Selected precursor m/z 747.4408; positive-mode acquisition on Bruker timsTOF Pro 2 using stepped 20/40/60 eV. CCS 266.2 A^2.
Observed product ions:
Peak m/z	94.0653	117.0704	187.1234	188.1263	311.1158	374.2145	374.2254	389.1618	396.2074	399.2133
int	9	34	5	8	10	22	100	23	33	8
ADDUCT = [2M+H]+
FORMULA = C24H27N3O
RDBE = 13
SMILES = Cc1ccc(CN(C(=O)NCc2cccn2C)C2CCc3ccccc32)cc1
